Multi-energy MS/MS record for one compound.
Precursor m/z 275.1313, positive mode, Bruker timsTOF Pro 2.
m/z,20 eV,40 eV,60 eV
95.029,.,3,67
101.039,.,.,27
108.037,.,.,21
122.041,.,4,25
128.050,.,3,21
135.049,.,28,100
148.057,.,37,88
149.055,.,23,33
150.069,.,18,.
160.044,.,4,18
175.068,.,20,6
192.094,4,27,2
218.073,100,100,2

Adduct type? [M+H]+. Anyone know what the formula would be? C14H15FN4O. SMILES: c1(-n2nc(NC(=O)NC3CC3)cc2C)cccc(F)c1. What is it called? 3-cyclopropyl-1-[1-(3-fluorophenyl)-5-methyl-1H-pyrazol-3-yl]urea.
